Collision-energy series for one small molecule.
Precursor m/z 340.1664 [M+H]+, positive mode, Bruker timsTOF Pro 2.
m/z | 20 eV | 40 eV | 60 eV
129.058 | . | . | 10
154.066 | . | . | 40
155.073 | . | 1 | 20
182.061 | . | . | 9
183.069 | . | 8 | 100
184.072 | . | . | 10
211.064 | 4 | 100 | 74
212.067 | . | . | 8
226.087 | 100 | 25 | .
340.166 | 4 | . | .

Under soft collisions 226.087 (C14H12NO2+) leads; under hard collisions 183.069 (C12H9NO+) leads.
1. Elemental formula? C19H21N3O3
2. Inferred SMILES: c1(C(=O)NC2CCC(=O)NC2)ccccc1Nc1ccccc1OC
